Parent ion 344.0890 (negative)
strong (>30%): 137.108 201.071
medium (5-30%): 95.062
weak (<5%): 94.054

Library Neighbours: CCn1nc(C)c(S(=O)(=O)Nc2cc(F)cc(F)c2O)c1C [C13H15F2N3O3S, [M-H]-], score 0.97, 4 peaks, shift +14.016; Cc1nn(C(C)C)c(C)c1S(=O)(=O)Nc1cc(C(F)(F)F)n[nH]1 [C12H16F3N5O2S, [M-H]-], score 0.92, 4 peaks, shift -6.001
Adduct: [M-H]-
Formula: C14H17F2N3O3S
Groups: phenol, aniline nitrogen, sulfonamide, benzene ring, pyrazole, aryl fluoride
Smiles: c1(O)cc(F)cc(F)c1NS(=O)(=O)c1c(C)nn(C(C)C)c1C
Name: N-(2,4-difluoro-6-hydroxyphenyl)-3,5-dimethyl-1-(propan-2-yl)-1H-pyrazole-4-sulfonamide
Instrument: Bruker timsTOF Pro 2
Collision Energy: 40 eV
Ccs: 169.2
